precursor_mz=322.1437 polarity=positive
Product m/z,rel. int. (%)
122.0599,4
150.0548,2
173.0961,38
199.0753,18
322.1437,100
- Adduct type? [M+H]+
- Molecule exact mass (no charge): 321.1365
- What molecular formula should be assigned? C20H19NO3
- MS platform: Orbitrap ID-X
- Energy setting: 20% (normalized)
